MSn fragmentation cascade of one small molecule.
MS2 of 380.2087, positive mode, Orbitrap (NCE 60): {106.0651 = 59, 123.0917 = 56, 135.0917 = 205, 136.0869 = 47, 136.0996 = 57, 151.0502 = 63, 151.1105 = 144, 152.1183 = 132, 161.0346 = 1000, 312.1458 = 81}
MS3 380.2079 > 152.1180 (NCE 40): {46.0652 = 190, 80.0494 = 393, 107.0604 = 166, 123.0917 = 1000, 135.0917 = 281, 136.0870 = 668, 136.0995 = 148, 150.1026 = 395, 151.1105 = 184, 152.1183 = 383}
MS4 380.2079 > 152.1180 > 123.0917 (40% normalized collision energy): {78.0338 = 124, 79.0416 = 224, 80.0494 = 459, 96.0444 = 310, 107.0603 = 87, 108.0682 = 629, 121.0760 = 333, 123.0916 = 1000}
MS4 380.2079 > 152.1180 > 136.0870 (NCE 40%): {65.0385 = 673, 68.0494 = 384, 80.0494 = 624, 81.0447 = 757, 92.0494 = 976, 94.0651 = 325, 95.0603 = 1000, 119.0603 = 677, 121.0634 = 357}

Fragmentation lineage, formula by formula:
C21H26N5O2+ -(C13H12N2O2)-> C8H14N3+ -(CH3N)-> C7H11N2+
C21H26N5O2+ -(C13H12N2O2)-> C8H14N3+ -(CH4)-> C7H10N3+
Which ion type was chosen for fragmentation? [M+H]+. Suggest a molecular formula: C21H25N5O2. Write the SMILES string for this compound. c1(C(=O)NCc2ccnc(N(C)C)c2)ccc2c(c1)[nH]c(=O)n2C1CCCC1.
